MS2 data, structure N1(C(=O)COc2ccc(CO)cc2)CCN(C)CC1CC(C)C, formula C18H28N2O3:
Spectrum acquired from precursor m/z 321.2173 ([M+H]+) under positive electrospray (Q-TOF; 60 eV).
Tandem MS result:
70.066 [8] C4H8N+; 77.039 [31] C6H5+; 79.055 [21] C6H7+; 81.071 [7] C6H9+; 82.066 [4] C5H8N+; 83.061 [4] C4H7N2+; 85.053 [53] C4H7NO+; 89.039 [100] C7H5+; 91.055 [30] C7H7+; 97.076 [7] C5H9N2+; 98.084 [19] C5H10N2+; 99.068 [3] C5H9NO+; 107.050 [46] C7H7O+; 112.101 [5] C6H12N2+; 112.113 [5] C7H14N+; 114.129 [4] C7H16N+; 119.050 [33] C8H7O+; 135.056 [3] C7H7N2O+; 137.060 [5] C8H9O2+; 146.060 [20] C9H8NO+
